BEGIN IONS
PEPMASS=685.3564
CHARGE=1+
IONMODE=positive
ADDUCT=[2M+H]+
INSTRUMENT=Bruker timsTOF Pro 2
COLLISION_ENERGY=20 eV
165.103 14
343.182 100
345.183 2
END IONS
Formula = C20H23FN2O2
Fragments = 343.182 C20H24FN2O2+
Groups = amide, aniline nitrogen, benzene ring, aryl fluoride
Name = 3-(dimethylamino)-N-[4-(3-fluorophenyl)oxan-4-yl]benzamide
Smiles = CN(C)c1cccc(C(=O)NC2(c3cccc(F)c3)CCOCC2)c1
